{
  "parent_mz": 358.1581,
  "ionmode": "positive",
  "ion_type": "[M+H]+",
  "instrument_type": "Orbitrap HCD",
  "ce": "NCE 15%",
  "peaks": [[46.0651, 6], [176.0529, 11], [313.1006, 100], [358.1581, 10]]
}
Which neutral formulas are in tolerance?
C11H19N9O5 (-0.3 ppm), C19H23N3O2S (-0.8 ppm), C17H25FNO4P (+0.8 ppm), C13H22F3N3O5 (-0.9 ppm); 30 CHNOPSFCl formulas within 5 ppm
Molecular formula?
C19H23N3O2S
Which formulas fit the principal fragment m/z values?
313.1006 C17H17N2O2S+, 176.0529 C10H10NS+, 46.0651 C2H8N+
Please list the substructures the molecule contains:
amide; tertiary amine; benzene ring; thiophene
What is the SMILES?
Cc1noc(C)c1CC(=O)NCC(c1csc2ccccc12)N(C)C
